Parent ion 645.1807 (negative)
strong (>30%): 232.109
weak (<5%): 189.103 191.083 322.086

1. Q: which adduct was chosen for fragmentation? [2M-H]-
2. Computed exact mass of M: 323.0940
3. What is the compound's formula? C14H17N3O4S
4. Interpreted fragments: 232.109 C12H14N3O2-
5. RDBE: 8
6. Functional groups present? carboxylic acid, amide, urea, thioether, benzene ring
7. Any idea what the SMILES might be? NC(=O)NCc1ccc(C(=O)NC2(C(=O)O)CCSC2)cc1
8. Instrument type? Bruker timsTOF Pro 2
9. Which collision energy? 60 eV
10. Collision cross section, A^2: 237.6
